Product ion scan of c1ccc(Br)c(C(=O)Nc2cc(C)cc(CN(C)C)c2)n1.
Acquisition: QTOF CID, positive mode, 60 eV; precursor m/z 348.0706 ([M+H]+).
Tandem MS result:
#M/Z	Height	assignment
91.055	19.9	C7H7+
146.060	54.8	C9H8NO+
155.945	100.0	C5H3BrN+
195.092	17.2	C13H11N2+
208.063	19.7	C13H8N2O+
223.087	22.2	C14H11N2O+
286.982	16.9	C13H8BrN2O+
Ion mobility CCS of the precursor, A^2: 180.8
